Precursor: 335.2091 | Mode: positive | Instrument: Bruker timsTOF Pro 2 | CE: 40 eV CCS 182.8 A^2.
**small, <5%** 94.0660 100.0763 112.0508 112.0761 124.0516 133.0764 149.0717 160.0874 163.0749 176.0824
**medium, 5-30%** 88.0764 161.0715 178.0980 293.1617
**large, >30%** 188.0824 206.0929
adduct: [M+H]+
formula: C17H26N4O3
groups: amide; aniline nitrogen; morpholine; pyrrolidine
name: 4-[(3S,4S)-4-methyl-1-[3-(propan-2-yloxy)pyrazin-2-yl]pyrrolidine-3-carbonyl]morpholine
smiles: CC(C)Oc1nccnc1N1CC(C)C(C(=O)N2CCOCC2)C1
